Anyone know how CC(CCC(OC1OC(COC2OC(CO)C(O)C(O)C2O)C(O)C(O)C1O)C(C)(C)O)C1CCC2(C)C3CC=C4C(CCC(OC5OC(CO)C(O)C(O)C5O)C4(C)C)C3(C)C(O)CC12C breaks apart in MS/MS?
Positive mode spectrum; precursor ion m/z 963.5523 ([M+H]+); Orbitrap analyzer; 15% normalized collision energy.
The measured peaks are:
major, over 30%: 325.113 [C12H21O10+], 423.362, 441.373, 459.383. moderate, 5 to 30%: 85.028 [C4H5O2+], 127.039 [C6H7O3+], 145.049 [C6H9O4+], 163.060 [C6H11O5+], 289.093 [C12H17O8+], 405.351, 585.413 [C36H57O6+], 603.424 [C36H59O7+], 621.434 [C36H61O8+]. minor, up to 5%: 127.112, 159.117, 187.148.
